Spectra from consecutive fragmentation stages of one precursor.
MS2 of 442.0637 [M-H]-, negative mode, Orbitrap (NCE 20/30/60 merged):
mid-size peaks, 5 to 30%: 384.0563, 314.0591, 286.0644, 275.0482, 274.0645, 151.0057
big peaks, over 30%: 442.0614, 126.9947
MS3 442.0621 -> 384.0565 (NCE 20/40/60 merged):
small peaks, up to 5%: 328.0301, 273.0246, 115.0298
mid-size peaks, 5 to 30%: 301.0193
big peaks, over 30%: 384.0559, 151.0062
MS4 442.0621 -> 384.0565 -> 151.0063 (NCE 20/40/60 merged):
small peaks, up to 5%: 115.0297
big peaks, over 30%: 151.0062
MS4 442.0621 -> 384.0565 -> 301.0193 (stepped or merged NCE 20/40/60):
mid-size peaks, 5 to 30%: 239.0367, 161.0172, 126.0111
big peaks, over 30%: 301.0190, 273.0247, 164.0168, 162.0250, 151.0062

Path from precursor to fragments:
C21H17ClN3O4S- -(C2H2O2)-> C19H15ClN3O2S-
Formula	C21H18ClN3O4S
Class	Benzoxazinones
Smiles	c1c(-c2nc(NC(=O)COc3ccc(Cl)cc3)sc2C)ccc2c1NC(=O)C(C)O2
